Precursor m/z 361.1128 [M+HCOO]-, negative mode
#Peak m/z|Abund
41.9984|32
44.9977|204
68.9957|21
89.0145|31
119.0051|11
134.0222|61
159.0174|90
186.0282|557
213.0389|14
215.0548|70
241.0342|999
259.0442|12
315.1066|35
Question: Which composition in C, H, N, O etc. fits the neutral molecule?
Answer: C13H15F3N4O2
Question: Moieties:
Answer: carbamate, pyridine, trifluoromethyl
Question: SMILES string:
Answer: CC(C)(C)OC(=O)NCc1nnc2cc(C(F)(F)F)ccn12
Question: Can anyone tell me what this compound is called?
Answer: tert-butyl n-{[7-(trifluoromethyl)-[1,2,4]triazolo[4,3-a]pyridin-3-yl]methyl}carbamate
Question: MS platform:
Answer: Orbitrap ID-X, MSn scans merged into one pseudo-MS2
Question: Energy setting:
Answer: NCE 15/20/40/60 merged
